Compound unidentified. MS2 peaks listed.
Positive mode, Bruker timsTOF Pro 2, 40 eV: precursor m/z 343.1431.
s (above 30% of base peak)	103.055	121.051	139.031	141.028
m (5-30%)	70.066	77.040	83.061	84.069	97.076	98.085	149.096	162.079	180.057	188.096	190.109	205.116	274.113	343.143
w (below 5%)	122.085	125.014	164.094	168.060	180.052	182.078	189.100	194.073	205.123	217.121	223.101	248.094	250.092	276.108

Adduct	[M+H]+
Neutral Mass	342.1360
Fragments	139.031 C8H8Cl+, 121.051 C5H5N4+, 103.055 C8H7+
Formula	C17H19ClN6
Smiles	c1cc2nncn2nc1N1CCN(CCc2ccccc2Cl)CC1
